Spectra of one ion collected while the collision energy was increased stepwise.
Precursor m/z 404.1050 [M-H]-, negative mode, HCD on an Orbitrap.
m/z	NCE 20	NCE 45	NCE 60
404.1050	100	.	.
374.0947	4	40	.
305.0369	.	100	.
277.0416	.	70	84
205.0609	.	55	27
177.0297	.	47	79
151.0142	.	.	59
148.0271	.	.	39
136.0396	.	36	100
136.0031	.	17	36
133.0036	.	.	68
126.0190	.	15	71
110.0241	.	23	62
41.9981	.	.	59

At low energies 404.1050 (C19H16F2N3O5-) dominates the spectrum; 136.0396 (C7H6NO2-) does so at high energies.
Annotate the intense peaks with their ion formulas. 374.0947 C18H14F2N3O4-; 205.0609 C10H9N2O3-; 177.0297 C8H5N2O3-; 151.0142 C6H3N2O3-; 148.0271 C7H4N2O2-; 136.0396 C7H6NO2-; 136.0031 C6H2NO3-; 133.0036 C6HN2O2-
Top-ranked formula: C19H17F2N3O5
Molecule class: Organoheterocyclic compounds > Pyridines and derivatives > Pyridinecarboxylic acids and derivatives
Compound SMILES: CC1COC2Cn3cc(C(=O)NCc4ccc(F)cc4F)c(=O)c(O)c3C(=O)N12
Name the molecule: Cabotegravir
